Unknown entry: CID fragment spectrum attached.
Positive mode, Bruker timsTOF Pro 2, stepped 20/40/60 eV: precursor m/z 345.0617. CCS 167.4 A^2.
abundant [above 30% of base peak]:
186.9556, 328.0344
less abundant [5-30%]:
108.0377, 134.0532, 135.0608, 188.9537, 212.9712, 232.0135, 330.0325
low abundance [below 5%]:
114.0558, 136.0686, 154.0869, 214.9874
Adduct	[M+H]+
Neutral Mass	344.0536
Precursor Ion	C14H19BrFN2O2+
Fragments	328.0344 C14H16BrFNO2+, 232.0135 C9H12BrFN+, 186.9556 C7H5BrF+, 134.0532 C9H7F+, 108.0377 C7H5F+
Neutral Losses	H3N (ammonia) to 328.0344
Formula	C14H18BrFN2O2
Rdbe	6
Groups	amide, benzene ring, aryl fluoride, aryl bromide
Smiles	CC(CC(N)=O)C(=O)NCCCc1ccc(Br)cc1F
